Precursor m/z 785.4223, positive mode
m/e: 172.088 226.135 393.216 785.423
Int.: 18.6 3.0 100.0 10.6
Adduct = [2M+H]+
Formula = C20H24N8O
Groups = amide; pyridine; pyrazole
Smiles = CC1(C)Cc2c(cnn2-c2ccccn2)CN(C(=O)c2nc3n(n2)CCCN3)C1
Instrument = Bruker timsTOF Pro 2
Collision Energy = 20/40/60 eV combined
Ccs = 262.5
